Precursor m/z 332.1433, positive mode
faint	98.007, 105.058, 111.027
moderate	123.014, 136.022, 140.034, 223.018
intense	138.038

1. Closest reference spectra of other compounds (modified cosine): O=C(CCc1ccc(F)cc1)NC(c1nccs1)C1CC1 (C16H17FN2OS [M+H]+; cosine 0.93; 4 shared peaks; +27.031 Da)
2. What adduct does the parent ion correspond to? [M+H]+
3. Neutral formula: C17H21N3O2S
4. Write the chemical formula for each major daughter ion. 138.038 C7H8NS+, 136.022 C7H6NS+, 123.014 C6H5NS+
5. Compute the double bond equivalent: 9
6. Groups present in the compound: urea; benzene ring; thiazole
7. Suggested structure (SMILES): Cc1cccc(OCCNC(=O)NC(c2nccs2)C2CC2)c1
8. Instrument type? Bruker timsTOF Pro 2
9. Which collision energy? 40 eV
10. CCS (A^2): 176.3
